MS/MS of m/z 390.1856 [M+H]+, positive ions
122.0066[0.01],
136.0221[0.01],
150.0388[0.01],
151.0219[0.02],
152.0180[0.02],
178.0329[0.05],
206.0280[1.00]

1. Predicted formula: C20H27N3O3S
2. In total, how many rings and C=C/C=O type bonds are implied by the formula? 9
3. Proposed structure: CC(C)N(C)C(=O)C1CCN(C(=O)c2ccc3c(c2)NC(=O)CCS3)CC1
4. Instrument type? Bruker timsTOF Pro 2
5. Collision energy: 40 eV
6. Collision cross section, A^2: 199.9
